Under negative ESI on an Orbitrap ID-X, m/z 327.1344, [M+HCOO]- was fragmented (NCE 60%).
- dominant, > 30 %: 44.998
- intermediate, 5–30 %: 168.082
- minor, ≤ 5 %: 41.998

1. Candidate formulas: C9H22N4O4S (+0.1 ppm), C17H18N2O2 (-2.2 ppm), C12H18F4N2O (+2.4 ppm); 11 CHNOPSFCl formulas within 5 ppm
2. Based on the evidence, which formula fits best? C17H18N2O2
3. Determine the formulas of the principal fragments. 168.082 C12H10N-
4. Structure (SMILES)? Cc1cccc(-c2cncc(C(=O)NC3CCOC3)c2)c1
